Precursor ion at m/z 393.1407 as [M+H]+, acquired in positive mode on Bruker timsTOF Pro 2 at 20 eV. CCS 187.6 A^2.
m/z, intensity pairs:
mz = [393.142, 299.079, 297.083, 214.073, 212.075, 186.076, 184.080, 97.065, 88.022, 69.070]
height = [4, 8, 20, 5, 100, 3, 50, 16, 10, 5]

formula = C20H25ClN2O2S
fragments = 297.083 C14H18ClN2OS+, 212.075 C10H14NO2S+, 184.080 C9H14NOS+
groups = amide, thioether, benzene ring, aryl chloride
smiles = C1CCC(C(=O)N2CSCC2C(=O)NCC2(c3ccc(Cl)cc3)CC2)C1
